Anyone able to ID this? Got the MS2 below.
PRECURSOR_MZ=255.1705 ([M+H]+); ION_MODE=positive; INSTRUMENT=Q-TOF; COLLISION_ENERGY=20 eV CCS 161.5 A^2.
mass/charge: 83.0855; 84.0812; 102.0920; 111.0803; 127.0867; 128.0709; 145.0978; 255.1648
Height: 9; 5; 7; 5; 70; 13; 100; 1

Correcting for [M+H]+, the parent compound comes out at 255.1705 - 1.0073 = 254.1632 Da.
Even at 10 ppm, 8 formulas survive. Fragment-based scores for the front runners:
C13H22N2O3 +0.7 ppm, 100%
C11H24F2N2S +1.6 ppm, 6%
C7H23N6O2P +4.8 ppm, 58%
C11H19FN6 -9.0 ppm, 42%
C13H22F4 -10.0 ppm, 4%
Of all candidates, C13H22N2O3 explains the product ions best (+0.7 ppm, RDBE 4).
Observed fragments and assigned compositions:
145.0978 C6H13N2O2+, loss of C7H10O
128.0709 C6H10NO2+, loss of C7H13NO
127.0867 C6H11N2O+, loss of C7H12O2
102.0920 C5H12NO+, loss of C8H11NO2
83.0855 C6H11+, loss of C7H12N2O3
The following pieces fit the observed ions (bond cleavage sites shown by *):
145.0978 *OCC1CCCN1C(N)=O
127.0867 *CC1CCCN1C(N)=O
102.0920 *OCC1CCCN1*
83.0855 *CC1CCCC1
The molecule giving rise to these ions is NC(=O)N1CCCC1COC(=O)CC1CCCC1 (C13H22N2O3).
